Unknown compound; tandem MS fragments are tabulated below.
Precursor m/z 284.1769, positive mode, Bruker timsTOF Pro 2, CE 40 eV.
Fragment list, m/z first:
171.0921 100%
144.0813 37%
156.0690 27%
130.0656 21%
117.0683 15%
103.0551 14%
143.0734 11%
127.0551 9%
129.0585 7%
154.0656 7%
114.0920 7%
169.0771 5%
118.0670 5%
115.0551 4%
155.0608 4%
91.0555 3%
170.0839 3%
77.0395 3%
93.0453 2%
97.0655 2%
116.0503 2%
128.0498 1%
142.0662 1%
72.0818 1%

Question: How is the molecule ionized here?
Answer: [M+H]+
Question: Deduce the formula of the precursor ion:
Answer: C17H22N3O+
Question: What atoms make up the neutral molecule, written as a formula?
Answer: C17H21N3O
Question: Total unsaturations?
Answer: 9
Question: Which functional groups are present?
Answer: amide, benzene ring, pyrazole
Question: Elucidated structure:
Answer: C1(CCC(=O)NC(C)c2cccc(-n3cccn3)c2)CC1
Question: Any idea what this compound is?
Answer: 3-cyclopropyl-N-{1-[3-(1H-pyrazol-1-yl)phenyl]ethyl}propanamide
